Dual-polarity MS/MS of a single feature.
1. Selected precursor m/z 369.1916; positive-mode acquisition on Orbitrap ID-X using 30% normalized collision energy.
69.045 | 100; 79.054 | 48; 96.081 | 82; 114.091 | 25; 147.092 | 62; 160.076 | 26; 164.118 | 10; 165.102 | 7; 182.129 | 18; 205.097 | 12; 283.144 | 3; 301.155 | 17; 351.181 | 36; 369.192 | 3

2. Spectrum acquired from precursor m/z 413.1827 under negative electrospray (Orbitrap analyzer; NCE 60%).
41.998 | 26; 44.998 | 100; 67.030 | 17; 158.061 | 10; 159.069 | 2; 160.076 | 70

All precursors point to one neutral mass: 368.1843 from 369.1916 as [M+H]+; 368.1845 from 413.1827 as [M+HCOO]-.
1. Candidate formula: C20H24N4O3
2. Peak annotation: from the [M+H]+ precursor, 351.181 C20H23N4O2+, 147.092 C9H11N2+, 96.081 C6H10N+, 79.054 C6H7+, 69.045 C3H5N2+
3. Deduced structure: O=C1CCc2cc(CC(=O)NC3CC(Cn4cccn4)CC3O)ccc2N1
